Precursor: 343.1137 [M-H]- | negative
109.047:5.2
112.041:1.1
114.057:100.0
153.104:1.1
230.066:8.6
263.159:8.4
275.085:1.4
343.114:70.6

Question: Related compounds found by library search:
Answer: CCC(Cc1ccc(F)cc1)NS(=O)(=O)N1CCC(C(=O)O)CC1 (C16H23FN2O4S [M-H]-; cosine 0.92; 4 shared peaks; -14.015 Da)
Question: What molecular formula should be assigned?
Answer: C15H21FN2O4S
Question: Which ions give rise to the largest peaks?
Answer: 230.066 C10H13FNO2S-; 114.057 C5H8NO2-; 109.047 C7H6F-
Question: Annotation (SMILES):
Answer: CCC(Cc1ccc(F)cc1)NS(=O)(=O)N1CCCC1C(=O)O
Question: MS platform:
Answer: Bruker timsTOF Pro 2
Question: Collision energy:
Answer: 20/40/60 eV combined
Question: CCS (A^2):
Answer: 176.9
